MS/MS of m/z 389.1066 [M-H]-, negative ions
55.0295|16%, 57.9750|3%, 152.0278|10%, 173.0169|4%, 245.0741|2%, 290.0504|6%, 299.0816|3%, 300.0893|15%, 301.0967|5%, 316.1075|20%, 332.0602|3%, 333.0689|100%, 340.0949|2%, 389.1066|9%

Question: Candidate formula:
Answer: C21H18N4O2S
Question: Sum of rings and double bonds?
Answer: 15
Question: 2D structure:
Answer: CNc1nc(C)c(-c2nc3ccccc3c(=O)n2-c2ccc(C(C)=O)cc2)s1
Question: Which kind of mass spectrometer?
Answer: Orbitrap ID-X
Question: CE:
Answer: NCE 30
